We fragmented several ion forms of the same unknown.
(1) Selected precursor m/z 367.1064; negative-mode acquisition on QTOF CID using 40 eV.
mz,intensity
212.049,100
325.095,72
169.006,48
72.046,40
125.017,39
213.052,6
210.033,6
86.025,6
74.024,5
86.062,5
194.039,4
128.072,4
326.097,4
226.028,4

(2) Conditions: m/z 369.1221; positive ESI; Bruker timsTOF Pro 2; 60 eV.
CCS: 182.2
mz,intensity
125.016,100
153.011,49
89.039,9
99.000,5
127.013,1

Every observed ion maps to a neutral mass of 368.1137 from 367.1064 as [M-H]-, 368.1148 from 369.1221 as [M+H]+.
Empirical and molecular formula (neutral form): C17H21ClN2O5
Which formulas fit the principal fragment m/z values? from the [M+H]+ precursor, 153.011 C8H6ClO+, 125.016 C7H6Cl+, 89.039 C7H5+
Which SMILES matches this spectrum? CC(=O)N(CC(=O)O)CC1CN(C(=O)c2cccc(Cl)c2C)CCO1
